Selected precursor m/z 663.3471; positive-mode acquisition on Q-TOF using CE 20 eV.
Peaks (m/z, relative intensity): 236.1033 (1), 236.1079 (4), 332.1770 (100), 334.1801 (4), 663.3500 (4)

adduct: [2M+H]+
neutral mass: 331.1696
formula: C18H22FN3O2
fragments: 332.1770 C18H23FN3O2+, 236.1079 C13H15FNO2+
smiles: COc1ccc(CC(=O)N2CCCC2c2c(C)n[nH]c2C)cc1F
